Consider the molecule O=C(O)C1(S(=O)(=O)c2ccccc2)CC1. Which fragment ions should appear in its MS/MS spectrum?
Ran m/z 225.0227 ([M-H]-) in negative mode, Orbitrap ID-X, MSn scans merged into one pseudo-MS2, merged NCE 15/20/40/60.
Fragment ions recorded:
{(141.001 100.0) "C6H5O2S-",(63.962 76.1) "O2S-",(181.033 32.8) "C9H9O2S-",(105.001 10.9) "C3H5O2S-",(93.034 10.7),(117.071 2.1)}
